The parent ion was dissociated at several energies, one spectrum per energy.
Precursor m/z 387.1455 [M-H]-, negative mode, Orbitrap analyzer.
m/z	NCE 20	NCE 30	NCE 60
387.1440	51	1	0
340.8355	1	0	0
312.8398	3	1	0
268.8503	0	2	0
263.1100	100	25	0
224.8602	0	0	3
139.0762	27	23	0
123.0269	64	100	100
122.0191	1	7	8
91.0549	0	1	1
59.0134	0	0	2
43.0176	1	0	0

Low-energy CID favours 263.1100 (C15H19O2S-), whereas high-energy CID favours 123.0269 (C7H7S-).
MolecularFormula: C22H28O2S2
What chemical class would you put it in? Fatty acids and conjugates
Deduced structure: O=C(O)CCCCC(CCSCc1ccccc1)SCc1ccccc1
